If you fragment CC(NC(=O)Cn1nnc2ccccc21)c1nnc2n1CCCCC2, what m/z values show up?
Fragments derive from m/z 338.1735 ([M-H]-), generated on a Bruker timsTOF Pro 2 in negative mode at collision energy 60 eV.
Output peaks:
Faint | 92.0514,95.0608,136.0880
Moderate | 90.0350,107.0488
Intense | 118.0415,77.0407
Ion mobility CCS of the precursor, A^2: 178.5
